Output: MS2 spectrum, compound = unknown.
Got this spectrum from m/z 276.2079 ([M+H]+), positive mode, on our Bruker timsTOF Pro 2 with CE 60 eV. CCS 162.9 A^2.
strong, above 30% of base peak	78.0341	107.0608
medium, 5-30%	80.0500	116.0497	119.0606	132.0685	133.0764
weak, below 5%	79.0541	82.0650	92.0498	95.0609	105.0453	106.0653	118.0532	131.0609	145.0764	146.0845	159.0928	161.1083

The [M+H]+ assignment implies a neutral mass of 276.2079 - 1.0073 = 275.2006 Da.
Formula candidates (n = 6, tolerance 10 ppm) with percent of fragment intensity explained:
C13H26FN3O2 -1.0 ppm, 1%
C14H30NO2P -2.9 ppm, 1%
C16H25N3O +3.1 ppm, 100%
C9H22FN9 +8.7 ppm, 10%
The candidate C16H25N3O wins on explained fragment intensity; error +3.1 ppm, RDBE 6.
So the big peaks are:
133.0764 C8H9N2+, loss of C8H17NO
132.0685 C8H8N2+, loss of C8H18NO
119.0606 C7H7N2+, loss of C9H19NO
116.0497 C8H6N+, loss of C8H20N2O
107.0608 C6H7N2+, loss of C10H19NO
80.0500 C5H6N+, loss of C11H20N2O
78.0341 C5H4N+, loss of C11H22N2O
Pretty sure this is C1(NC2CCN(c3ccccn3)CC2)CCCCC1O - formula checks out as C16H25N3O.
